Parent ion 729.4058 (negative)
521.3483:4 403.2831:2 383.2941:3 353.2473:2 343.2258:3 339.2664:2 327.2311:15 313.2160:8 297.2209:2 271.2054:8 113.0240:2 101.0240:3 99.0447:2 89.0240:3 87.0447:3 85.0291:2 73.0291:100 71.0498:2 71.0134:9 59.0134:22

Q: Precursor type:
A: [M+HCOO]-
Q: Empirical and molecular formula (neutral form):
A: C36H60O12
Q: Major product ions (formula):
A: 327.2311 C22H31O2-; 271.2054 C19H27O-; 73.0291 C3H5O2-; 71.0134 C3H3O2-; 59.0134 C2H3O2-
Q: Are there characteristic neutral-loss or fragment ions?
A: 59.0134 = acetate or sugar cross-ring ion
Q: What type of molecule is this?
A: Lipids and lipid-like molecules > Prenol lipids > Terpene glycosides
Q: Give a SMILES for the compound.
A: CC(CC(O)C(O)C(C)(C)O)C1CCC2(C)C3CCC4C(C)(C(=O)OC5OC(CO)C(O)C(O)C5O)C(O)CC(O)C45CC35CCC12C
Q: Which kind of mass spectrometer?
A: Orbitrap ID-X
Q: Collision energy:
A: NCE 60%
